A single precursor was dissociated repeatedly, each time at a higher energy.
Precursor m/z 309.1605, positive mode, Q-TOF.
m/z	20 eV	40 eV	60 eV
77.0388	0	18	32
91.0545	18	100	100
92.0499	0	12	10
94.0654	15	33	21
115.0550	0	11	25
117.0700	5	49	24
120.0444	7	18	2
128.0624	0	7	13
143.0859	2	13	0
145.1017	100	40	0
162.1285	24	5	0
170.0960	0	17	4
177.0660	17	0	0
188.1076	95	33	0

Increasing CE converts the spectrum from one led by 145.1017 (C11H13+) to one led by 91.0545 (C7H7+).
Q: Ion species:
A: [M+H]+
Q: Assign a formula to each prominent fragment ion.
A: 188.1076 C12H14NO+, 177.0660 C9H9N2O2+, 170.0960 C12H12N+, 162.1285 C11H16N+, 145.1017 C11H13+, 143.0859 C11H11+, 128.0624 C10H8+, 120.0444 C7H6NO+
Q: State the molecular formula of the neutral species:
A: C19H20N2O2
Q: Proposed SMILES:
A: O=C(Nc1ccccc1)C(=O)N1CCCCC1c1ccccc1
